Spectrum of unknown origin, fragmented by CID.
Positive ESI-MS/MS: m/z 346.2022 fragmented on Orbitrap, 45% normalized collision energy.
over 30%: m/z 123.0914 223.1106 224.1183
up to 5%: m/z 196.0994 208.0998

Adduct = [M+H]+
Formula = C21H23N5
Smiles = Cc1cccn2cc(-c3ccc(NC(C)c4cc(C)n(C)n4)cc3)nc12
